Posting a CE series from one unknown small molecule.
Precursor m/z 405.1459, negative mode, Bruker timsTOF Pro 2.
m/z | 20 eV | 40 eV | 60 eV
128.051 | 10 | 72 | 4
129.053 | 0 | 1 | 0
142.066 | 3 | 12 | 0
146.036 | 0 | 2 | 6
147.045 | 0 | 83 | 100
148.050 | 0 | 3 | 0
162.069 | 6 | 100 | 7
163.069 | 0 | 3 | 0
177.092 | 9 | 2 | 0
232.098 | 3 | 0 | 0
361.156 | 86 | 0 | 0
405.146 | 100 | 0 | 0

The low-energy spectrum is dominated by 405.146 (C23H21N2O5-), the high-energy spectrum by 147.045 (C9H7O2-).
1. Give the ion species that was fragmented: [M-H]-
2. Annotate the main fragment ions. 361.156 C22H21N2O3-, 162.069 C10H10O2-, 147.045 C9H7O2-, 142.066 C10H8N-, 128.051 C9H6N-
3. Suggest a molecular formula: C23H22N2O5
4. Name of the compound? 2-[6,7-dimethoxy-2-(quinoline-8-carbonyl)-1,2,3,4-tetrahydroisoquinolin-1-yl]acetic acid
5. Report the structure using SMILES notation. COc1cc2c(cc1OC)C(CC(=O)O)N(C(=O)c1cccc3cccnc13)CC2
